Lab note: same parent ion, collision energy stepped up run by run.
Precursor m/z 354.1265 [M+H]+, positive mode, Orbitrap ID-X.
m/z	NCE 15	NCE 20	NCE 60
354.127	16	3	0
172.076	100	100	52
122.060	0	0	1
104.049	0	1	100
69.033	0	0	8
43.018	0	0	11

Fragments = 172.076 C11H10NO+
Formula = C19H19N3O2S
Smiles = Cc1oc(-c2ccccc2)nc1CSc1nc(=O)c2c([nH]1)CCCC2
